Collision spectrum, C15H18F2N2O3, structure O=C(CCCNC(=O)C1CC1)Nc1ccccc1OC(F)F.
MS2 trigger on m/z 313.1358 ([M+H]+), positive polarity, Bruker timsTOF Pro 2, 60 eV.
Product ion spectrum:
69.0337 100 C4H5O+
86.0602 85 C4H8NO+
132.0443 35 C8H6NO+
160.0761 27 C10H10NO+
120.0452 24
90.0345 18
104.0490 13 C7H6N+
93.0343 11
